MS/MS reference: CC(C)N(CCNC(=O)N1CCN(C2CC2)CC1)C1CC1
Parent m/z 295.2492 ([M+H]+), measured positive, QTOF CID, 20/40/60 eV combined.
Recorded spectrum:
peakList = {70.0287: 0.03, 71.0604: 0.03, 82.0650: 0.03, 84.0807: 0.11, 85.0400: 0.02, 87.0552: 0.06, 110.0968: 0.07, 111.0921: 0.02, 113.0713: 0.20, 127.0872: 0.20, 127.1233: 0.07, 139.0875: 0.02, 153.1026: 0.03, 169.1340: 1.00, 196.1449: 0.48, 295.2498: 0.35}
CCS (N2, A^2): 176.0
